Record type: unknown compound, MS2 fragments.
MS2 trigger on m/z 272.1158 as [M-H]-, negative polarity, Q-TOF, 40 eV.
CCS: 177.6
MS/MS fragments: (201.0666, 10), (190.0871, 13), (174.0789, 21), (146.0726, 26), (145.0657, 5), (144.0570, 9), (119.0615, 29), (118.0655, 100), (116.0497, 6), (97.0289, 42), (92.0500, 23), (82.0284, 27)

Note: [M-H]- assumed; M = 272.1158 + 1.0073 = 273.1231 Da.
The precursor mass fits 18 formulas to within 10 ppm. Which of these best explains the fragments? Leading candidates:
C13H15N5O2 +1.8 ppm, 100%
C10H16FN5O3 -2.3 ppm, 90%
C8H16ClN9 +5.0 ppm, 90%
Result: C13H15N5O2 explains the most MS/MS signal at +1.8 ppm, RDBE 9.
How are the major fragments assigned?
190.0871 C11H12NO2-, loss of C2H2N4
174.0789 C8H8N5-, loss of C5H6O2
144.0570 C8H6N3-, loss of C5H8N2O2
118.0655 C8H8N-, loss of C5H6N4O2
116.0497 C8H6N-, loss of C5H8N4O2
97.0289 C5H5O2-, loss of C8H9N5
92.0500 C6H6N-, loss of C7H8N4O2
82.0284 C4H4NO-, loss of C9H10N4O
Product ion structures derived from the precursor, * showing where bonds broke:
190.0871 *c1ccc(NC(=O)C2(O)CCC2)cc1
174.0789 *Nc1ccc(Cc2nnn[nH]2)cc1
97.0289 *C(=O)C1(O)CCC1
92.0500 *Nc1ccc(*)cc1
In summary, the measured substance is O=C(Nc1ccc(Cc2nnn[nH]2)cc1)C1(O)CCC1, of composition C13H15N5O2.
